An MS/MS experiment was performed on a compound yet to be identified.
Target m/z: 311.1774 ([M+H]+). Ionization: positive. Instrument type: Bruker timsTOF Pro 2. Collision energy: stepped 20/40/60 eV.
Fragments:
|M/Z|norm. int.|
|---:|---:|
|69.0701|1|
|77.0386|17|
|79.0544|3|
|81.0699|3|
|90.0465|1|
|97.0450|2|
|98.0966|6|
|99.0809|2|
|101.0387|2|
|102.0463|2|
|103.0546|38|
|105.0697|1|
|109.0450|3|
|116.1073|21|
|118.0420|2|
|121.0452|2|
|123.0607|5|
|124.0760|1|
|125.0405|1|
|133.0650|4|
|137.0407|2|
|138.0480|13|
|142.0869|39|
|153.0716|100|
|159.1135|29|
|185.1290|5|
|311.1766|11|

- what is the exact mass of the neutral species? 310.1693
- Proposed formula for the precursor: C16H24FN2O3+
- List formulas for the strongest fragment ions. 159.1135 C7H15N2O2+; 153.0716 C9H10FO+; 142.0869 C7H12NO2+; 138.0480 C8H7FO+; 116.1073 C6H14NO+; 103.0546 C8H7+; 98.0966 C6H12N+; 77.0386 C6H5+
- Interpret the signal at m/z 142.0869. C7H12NO2+
- Neutral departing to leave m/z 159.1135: C9H9FO
- What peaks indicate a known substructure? 109.0450 = fluorobenzyl, 77.0386 = phenyl
- Formula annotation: C16H23FN2O3
- how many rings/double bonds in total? 6
- What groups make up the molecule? alcohol; methoxy; urea; benzene ring; piperidine; aryl fluoride
- Compound: N-[1-(2-fluoro-6-methoxyphenyl)ethyl]-4-(hydroxymethyl)piperidine-1-carboxamide
- Best-matching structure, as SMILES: COc1cccc(F)c1C(C)NC(=O)N1CCC(CO)CC1
